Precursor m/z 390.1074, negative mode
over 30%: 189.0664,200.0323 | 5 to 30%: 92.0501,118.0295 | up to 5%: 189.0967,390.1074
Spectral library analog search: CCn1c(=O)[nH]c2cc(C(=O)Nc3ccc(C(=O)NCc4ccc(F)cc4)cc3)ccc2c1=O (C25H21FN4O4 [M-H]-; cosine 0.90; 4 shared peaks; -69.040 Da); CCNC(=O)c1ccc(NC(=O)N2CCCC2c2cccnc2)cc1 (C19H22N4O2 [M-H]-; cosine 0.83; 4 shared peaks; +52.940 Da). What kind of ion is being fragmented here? [M-H]-. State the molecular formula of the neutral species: C19H16F3N3O3. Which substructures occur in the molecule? amide; benzene ring; pyridine; furan; trifluoromethyl. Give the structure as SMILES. CCNC(=O)c1ccc(NC(=O)c2cc3c(C(F)(F)F)cc(C)nc3o2)cc1. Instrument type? Orbitrap ID-X. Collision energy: NCE 30%.
